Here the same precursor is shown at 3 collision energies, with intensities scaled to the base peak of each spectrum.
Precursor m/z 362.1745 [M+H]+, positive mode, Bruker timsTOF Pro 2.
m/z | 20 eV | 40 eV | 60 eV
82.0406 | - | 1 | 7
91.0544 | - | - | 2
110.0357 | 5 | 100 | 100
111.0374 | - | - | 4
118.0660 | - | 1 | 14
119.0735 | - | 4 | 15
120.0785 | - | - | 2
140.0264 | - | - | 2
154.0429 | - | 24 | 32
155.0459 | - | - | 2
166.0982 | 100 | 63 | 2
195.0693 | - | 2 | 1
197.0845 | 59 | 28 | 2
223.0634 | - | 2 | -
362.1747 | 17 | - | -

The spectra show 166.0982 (C8H12N3O+) as the strongest signal at low energy, with 110.0357 (C4H4N3O+) taking its place at high energy.
Formula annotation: C18H24ClN5O
Top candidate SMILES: CC(C)Cn1cc(NC(=O)N2CCN(c3ccccc3Cl)CC2)cn1
